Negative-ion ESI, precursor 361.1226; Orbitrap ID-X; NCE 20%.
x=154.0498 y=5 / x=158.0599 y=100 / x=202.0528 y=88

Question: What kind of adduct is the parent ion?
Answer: [M-H]-
Question: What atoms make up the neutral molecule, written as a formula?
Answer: C18H22N2O4S
Question: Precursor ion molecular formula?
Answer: C18H21N2O4S-
Question: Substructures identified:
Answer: carboxylic acid; amide; ketone; thioether; benzene ring; indole
Question: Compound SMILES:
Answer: CSCCC(NC(=O)CCn1cc(C(C)=O)c2ccccc21)C(=O)O
